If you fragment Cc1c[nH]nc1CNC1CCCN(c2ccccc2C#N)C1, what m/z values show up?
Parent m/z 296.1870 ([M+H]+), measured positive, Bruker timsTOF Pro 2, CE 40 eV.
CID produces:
m/z|rel. int.|Ion
95.061|145|C5H7N2+
106.066|23|C7H8N+
117.058|23|C8H7N+
129.045|198|C8H5N2+
130.066|56|C9H8N+
131.061|145|C8H7N2+
157.077|275|C10H9N2+
167.073|100|C12H9N+
168.081|326|C12H10N+
183.092|52|C12H11N2+
184.099|23|C12H12N2+
185.108|1000|C12H13N2+
Collision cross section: 170.8
